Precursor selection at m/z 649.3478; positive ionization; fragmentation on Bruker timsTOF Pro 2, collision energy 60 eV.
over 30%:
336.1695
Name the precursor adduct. [2M+Na]+
Exact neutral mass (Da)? 313.1790
Top-ranked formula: C18H23N3O2
